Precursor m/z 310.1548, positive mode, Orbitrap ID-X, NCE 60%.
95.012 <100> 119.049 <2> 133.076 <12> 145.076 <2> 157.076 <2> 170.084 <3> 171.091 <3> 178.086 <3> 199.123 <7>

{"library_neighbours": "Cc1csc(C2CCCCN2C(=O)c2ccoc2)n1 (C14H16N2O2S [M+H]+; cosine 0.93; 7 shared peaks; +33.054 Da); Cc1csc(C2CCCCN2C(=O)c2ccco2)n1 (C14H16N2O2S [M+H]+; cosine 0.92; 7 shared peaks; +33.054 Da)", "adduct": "[M+H]+", "candidate_formulas": "C10H20F5N3O2 (-0.1 ppm), C18H19N3O2 (-0.7 ppm), C11H16FN9O (+4.3 ppm); 14 CHNOPSFCl formulas within 5 ppm", "formula": "C18H19N3O2", "fragments": "199.123 C13H15N2+, 133.076 C8H9N2+, 95.012 C5H3O2+", "smiles": "c12ccccc1n(C)c(C1CCCCN1C(=O)c1ccco1)n2", "name": "furan-2-yl[2-(1-methyl-1H-benzimidazol-2-yl)piperidin-1-yl]methanone"}
